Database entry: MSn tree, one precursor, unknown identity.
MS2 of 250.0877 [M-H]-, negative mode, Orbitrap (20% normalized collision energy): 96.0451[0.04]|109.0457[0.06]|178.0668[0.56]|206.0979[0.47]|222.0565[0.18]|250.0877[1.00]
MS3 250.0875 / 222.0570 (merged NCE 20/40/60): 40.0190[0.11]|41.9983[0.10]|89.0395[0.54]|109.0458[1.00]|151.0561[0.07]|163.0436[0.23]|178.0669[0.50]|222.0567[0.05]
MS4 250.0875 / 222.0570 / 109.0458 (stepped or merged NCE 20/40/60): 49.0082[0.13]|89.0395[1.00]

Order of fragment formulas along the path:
C13H13FNO3-, minus C2H4 gives C11H9FNO3-, minus C4H3NO3 gives C7H6F-
1. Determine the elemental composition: C13H14FNO3
2. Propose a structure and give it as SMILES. Cc1cc(F)cc(C(=O)NC2(C(=O)O)CCC2)c1
